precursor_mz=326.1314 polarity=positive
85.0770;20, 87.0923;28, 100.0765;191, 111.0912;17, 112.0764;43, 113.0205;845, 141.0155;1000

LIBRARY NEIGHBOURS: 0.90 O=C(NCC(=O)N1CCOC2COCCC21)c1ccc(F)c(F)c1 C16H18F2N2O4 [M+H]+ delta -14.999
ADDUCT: [M+H]+
NEUTRAL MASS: 325.1238
FORMULA: C15H17F2N3O3
FRAGMENTS: 141.0155 C7H3F2O+, 113.0205 C6H3F2+, 100.0765 C5H10NO+
SMILES: c1(F)cc(C(=O)NCC(=O)N2CCC(=O)N(C)CC2)ccc1F
INSTRUMENT: Bruker timsTOF Pro 2
COLLISION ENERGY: 60 eV
CCS: 168.1
